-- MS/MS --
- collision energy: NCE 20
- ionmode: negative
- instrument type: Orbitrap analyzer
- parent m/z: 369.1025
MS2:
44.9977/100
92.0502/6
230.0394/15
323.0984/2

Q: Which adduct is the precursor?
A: [M+HCOO]-
Q: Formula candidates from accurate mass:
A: C17H16N4OS (-0.6 ppm), C16H18ClFN2O2 (+0.7 ppm), C10H19F3O8 (+3.4 ppm), C12H16F4N4S (+3.4 ppm); 32 CHNOPSFCl formulas within 5 ppm
Q: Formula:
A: C17H16N4OS
Q: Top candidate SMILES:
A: O=C(NCCc1csc(-c2ccccn2)n1)Nc1ccccc1
